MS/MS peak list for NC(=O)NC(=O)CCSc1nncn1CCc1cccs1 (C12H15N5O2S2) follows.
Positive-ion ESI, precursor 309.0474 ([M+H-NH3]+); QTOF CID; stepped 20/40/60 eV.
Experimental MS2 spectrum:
67.0549 2
77.0384 11
78.0459 3
85.0104 2
102.0119 14
111.0265 100
113.0210 2
156.0222 11
199.0287 5
212.0292 3
212.0348 3
CCS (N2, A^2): 160.6
